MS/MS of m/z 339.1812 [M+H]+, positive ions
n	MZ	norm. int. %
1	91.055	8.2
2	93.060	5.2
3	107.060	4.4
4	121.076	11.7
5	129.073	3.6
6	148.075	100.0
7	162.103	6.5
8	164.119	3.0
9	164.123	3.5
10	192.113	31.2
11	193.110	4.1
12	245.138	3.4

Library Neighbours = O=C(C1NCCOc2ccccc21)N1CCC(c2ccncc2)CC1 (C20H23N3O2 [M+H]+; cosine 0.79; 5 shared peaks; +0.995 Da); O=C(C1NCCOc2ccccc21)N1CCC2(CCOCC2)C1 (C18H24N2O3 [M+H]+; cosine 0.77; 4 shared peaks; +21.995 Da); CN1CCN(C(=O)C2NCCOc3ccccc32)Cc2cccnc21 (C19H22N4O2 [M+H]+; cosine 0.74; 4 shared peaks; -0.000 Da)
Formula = C19H22N4O2
Fragments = 192.113 C10H14N3O+; 148.075 C9H10NO+; 121.076 C7H9N2+
Rdbe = 11
Groups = amide, secondary amine, benzene ring, pyridine, piperazine
Smiles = O=C(C1NCCOc2ccccc21)N1CCN(c2ccncc2)CC1
Instrument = Bruker timsTOF Pro 2
Collision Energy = 40 eV
Ccs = 276.4
